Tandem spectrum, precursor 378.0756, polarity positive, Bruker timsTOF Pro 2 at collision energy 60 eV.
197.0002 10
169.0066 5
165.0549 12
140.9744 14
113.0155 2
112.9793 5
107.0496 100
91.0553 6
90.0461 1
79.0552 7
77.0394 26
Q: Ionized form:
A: [M+H]+
Q: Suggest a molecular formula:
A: C18H16ClNO6
Q: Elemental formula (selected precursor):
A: C18H17ClNO6+
Q: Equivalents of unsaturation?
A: 11
Q: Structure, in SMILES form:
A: O=C(O)COc1cccc(CNC(=O)c2cc(Cl)c3c(c2)OCCO3)c1
Q: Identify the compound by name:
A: 2-(3-{[(8-chloro-2,3-dihydro-1,4-benzodioxin-6-yl)formamido]methyl}phenoxy)acetic acid
